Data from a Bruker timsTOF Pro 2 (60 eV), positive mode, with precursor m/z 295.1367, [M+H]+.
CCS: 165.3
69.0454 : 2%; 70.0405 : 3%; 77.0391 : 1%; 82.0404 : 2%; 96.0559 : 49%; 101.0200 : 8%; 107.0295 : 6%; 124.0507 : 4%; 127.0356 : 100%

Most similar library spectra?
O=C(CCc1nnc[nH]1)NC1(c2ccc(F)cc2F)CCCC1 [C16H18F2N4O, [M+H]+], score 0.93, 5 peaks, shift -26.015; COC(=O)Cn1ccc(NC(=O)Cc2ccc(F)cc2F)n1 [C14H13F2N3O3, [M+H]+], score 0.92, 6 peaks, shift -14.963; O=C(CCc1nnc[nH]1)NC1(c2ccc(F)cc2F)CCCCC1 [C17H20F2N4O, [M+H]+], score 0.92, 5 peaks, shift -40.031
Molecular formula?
C14H16F2N4O
What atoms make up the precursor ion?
C14H17F2N4O+
Give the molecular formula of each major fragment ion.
127.0356 C7H5F2+; 124.0507 C5H6N3O+; 107.0295 C7H4F+; 96.0559 C4H6N3+
Q: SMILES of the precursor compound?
Fc1cccc(F)c1CN(CC)C(=O)CCc1nnc[nH]1
Common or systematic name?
N-[(2,6-difluorophenyl)methyl]-N-ethyl-3-(4H-1,2,4-triazol-3-yl)propanamide
